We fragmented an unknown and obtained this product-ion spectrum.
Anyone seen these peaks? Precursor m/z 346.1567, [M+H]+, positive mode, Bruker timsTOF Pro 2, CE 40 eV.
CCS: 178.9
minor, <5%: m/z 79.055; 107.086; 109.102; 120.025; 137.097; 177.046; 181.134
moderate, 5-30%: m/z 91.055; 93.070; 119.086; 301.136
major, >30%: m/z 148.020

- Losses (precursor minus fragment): CH3NO (formamide (or NH3 + CO)) to 301.136
- Molecular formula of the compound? C18H20FN3O3
- Which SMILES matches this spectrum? N#Cc1cc(C(=O)N2CCC(C3CCC(C(N)=O)O3)CC2)ccc1F
- Chemical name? (2R,5S)-5-[1-(3-cyano-4-fluorobenzoyl)piperidin-4-yl]oxolane-2-carboxamide
